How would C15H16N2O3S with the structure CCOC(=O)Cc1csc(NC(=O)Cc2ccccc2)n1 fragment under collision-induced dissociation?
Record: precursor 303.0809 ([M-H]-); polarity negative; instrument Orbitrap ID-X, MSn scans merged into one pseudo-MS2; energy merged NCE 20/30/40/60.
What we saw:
41.0143:0.036
57.9755:1.000
58.9960:0.026
65.0145:0.064
83.9913:0.039
91.0550:0.034
97.9945:0.049
111.0023:0.053
111.9863:0.115
112.0403:0.030
117.0345:0.105
138.9971:0.443
158.0279:0.164
159.0563:0.060
185.0386:0.954
303.0815:0.784
